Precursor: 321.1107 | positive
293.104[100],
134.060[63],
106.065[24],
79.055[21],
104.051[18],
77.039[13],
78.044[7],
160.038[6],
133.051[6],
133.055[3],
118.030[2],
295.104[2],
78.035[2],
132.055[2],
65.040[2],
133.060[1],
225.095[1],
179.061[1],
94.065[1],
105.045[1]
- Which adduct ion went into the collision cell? [M+H]+
- Which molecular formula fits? C16H12N6O2
- Peak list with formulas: 134.060 C8H8NO+, 106.065 C7H8N+, 104.051 C7H6N+, 79.055 C6H7+, 77.039 C6H5+
- how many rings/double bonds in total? 14
- Structural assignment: Cc1ccc2oc(C(=O)Nc3ccc(-n4cnnn4)cc3)cc2n1
- MS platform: Bruker timsTOF Pro 2
- Energy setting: 20/40/60 eV combined
- CCS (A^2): 187.1
